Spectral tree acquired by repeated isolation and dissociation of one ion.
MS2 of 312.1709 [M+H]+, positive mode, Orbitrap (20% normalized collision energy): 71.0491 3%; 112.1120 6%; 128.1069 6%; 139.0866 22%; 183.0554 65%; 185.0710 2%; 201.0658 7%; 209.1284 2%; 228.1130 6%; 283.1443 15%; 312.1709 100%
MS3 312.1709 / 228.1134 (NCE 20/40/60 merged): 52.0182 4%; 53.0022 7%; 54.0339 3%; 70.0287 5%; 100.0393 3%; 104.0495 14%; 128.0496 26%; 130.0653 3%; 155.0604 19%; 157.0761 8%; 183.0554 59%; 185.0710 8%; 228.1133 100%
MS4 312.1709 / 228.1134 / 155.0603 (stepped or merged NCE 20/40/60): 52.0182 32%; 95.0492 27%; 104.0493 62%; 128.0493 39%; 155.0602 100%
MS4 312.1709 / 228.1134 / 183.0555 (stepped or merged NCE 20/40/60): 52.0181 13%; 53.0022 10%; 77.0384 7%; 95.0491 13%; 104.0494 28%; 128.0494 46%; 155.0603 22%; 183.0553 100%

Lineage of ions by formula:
C18H22N3O2+, minus C5H8O gives C13H14N3O+, minus C3H7NO gives C10H7N2+
C18H22N3O2+, minus C5H8O gives C13H14N3O+, minus C2H7N gives C11H7N2O+
- Best-fit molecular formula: C18H21N3O2
- Compound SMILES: N(CC)(CC1CCCO1)C(=O)c1cnc(-c2ccccc2)nc1
